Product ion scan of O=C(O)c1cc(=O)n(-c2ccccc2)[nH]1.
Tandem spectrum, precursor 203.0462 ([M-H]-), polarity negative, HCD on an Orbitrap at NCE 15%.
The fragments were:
n, peak_mz, Abund, annotation
1, 159.056, 100, C9H7N2O-
2, 40.019, 53, 
3, 65.998, 26, C3NO-
4, 203.045, 14, C10H7N2O3-
5, 116.050, 10, 
6, 117.045, 6, 
